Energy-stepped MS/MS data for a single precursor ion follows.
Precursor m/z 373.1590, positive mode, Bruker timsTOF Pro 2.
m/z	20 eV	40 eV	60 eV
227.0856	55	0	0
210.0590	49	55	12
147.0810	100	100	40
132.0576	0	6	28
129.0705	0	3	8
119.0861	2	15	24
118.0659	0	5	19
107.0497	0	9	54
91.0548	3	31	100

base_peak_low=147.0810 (C10H11O+); base_peak_high=91.0548 (C7H7+)
{"adduct": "[M+H]+", "fragments": "210.0590 C10H12NO2S+, 147.0810 C10H11O+, 132.0576 C9H8O+, 119.0861 C9H11+, 118.0659 C8H8N+, 107.0497 C7H7O+, 91.0548 C7H7+", "formula": "C20H24N2O3S", "name": "2-(3-{[(2,3,4,5-tetrahydro-1-benzoxepin-5-yl)amino]methyl}phenyl)-1lambda6,2-thiazolidine-1,1-dione", "smiles": "O=S1(=O)CCCN1c1cccc(CNC2CCCOc3ccccc32)c1"}
